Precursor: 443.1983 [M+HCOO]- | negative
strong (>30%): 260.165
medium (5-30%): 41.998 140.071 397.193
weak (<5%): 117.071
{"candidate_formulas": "C19H31F4O2P (+0.8 ppm), C23H27FN2O3 (-1.2 ppm), C16H24F2N8O2 (+2.7 ppm), C13H28ClF5N6 (+4.2 ppm); 41 CHNOPSFCl formulas within 5 ppm", "formula": "C23H27FN2O3", "neutral_losses": "CH2O2 (formic acid from the adduct) to 397.193", "smiles": "CCC(C(=O)NC1CCCC(OC(=O)Nc2ccc(F)cc2)C1)c1ccccc1", "instrument": "Orbitrap ID-X", "collision_energy": "merged NCE 15/20/60"}
